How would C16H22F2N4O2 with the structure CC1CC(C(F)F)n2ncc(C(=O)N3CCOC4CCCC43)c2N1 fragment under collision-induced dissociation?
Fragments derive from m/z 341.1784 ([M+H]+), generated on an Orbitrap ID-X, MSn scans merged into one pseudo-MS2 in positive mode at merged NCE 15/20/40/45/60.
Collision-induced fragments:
30-100%:
214.0788 [C9H10F2N3O+]
5-30%:
341.1783 [C16H23F2N4O2+],110.0349 [C4H4N3O+],172.0318 [C6H4F2N3O+],136.0506 [C6H6N3O+],54.0338 [C3H4N+],128.1070 [C7H14NO+],77.0197 [C3H3F2+]
